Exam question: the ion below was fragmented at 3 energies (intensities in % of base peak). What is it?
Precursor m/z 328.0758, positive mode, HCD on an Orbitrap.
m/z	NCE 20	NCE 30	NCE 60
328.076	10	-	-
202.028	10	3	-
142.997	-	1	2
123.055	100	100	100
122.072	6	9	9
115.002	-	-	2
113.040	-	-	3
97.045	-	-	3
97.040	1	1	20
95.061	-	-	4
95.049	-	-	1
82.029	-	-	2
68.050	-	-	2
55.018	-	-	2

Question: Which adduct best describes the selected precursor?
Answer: [M+H]+
Question: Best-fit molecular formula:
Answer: C13H14FN3O4S
Question: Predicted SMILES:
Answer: COc1ccc(F)cc1S(=O)(=O)NCCn1ncccc1=O
